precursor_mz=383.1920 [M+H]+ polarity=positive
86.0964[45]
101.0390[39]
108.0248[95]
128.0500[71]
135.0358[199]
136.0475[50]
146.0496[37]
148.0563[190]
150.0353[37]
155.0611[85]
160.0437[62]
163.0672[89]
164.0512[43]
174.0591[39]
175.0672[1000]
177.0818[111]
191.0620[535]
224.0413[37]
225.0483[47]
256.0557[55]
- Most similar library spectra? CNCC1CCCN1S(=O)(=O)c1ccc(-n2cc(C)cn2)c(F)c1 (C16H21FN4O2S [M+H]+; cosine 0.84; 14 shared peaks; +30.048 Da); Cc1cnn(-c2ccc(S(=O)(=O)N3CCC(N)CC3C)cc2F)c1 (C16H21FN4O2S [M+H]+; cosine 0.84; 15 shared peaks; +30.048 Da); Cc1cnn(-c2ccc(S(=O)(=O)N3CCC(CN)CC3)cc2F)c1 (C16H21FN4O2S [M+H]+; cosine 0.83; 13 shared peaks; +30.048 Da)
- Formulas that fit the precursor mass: C19H33Cl2FO2 (+1.5 ppm), C18H27FN4O2S (+2.2 ppm), C18H22N8O2 (-4.8 ppm), C21H32ClO2P (+4.9 ppm), C15H31FN4O2S2 (-6.6 ppm); 74 CHNOPSFCl formulas within 10 ppm
- MolecularFormula: C18H27FN4O2S
- Fragment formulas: 177.0818 C10H10FN2+, 175.0672 C10H8FN2+, 174.0591 C7H12NO2S+, 163.0672 C9H8FN2+, 86.0964 C5H12N+
- Substructure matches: tertiary amine; sulfonamide; benzene ring; pyrazole; aryl fluoride
- Structure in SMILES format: Cc1cnn(-c2ccc(S(=O)(=O)NCCN(C(C)C)C(C)C)cc2F)c1
- Name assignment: N-{2-[bis(propan-2-yl)amino]ethyl}-3-fluoro-4-(4-methyl-1H-pyrazol-1-yl)benzene-1-sulfonamide
- Instrument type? Bruker timsTOF Pro 2
- CE: 60 eV
- Collision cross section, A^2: 194.3
